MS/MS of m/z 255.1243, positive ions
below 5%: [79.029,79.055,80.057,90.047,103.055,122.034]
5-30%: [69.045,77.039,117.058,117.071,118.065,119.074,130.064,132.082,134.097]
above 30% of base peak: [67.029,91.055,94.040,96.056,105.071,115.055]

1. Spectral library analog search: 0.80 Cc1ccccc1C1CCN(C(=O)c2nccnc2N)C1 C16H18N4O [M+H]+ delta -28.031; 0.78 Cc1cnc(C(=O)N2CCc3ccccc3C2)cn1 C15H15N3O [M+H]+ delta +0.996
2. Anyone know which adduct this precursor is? [M+H]+
3. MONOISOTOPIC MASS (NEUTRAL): 254.1168
4. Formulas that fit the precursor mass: C14H14N4O (+1.0 ppm), C11H23FOS2 (-1.6 ppm), C13H18O5 (+6.3 ppm), C9H20FN2O3P (-10.0 ppm); 16 CHNOPSFCl formulas within 10 ppm
5. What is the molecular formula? C14H14N4O
6. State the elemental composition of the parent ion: C14H15N4O+
7. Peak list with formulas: 132.082 C9H10N+; 117.071 C9H9+; 117.058 C8H7N+; 115.055 C9H7+; 105.071 C8H9+; 96.056 C4H6N3+; 94.040 C4H4N3+; 91.055 C7H7+
8. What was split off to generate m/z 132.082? C5H5N3O
9. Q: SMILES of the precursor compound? c1(N)nccnc1C(=O)N1CCc2ccccc2C1
10. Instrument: Bruker timsTOF Pro 2
11. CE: 60 eV
12. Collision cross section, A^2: 163.2
